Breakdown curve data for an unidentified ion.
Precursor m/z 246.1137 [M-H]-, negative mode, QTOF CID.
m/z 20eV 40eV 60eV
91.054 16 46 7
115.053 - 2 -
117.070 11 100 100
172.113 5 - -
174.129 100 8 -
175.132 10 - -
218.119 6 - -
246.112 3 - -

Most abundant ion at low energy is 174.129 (C12H16N-); at high energy it is 117.070 (C9H9-).
What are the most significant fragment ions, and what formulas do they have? 174.129 C12H16N-, 117.070 C9H9-, 91.054 C7H7-. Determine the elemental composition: C14H17NO3. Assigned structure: c1(CC2CCN(C(=O)C(=O)O)CC2)ccccc1. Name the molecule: 2-(4-benzylpiperidin-1-yl)-2-oxoacetic acid.
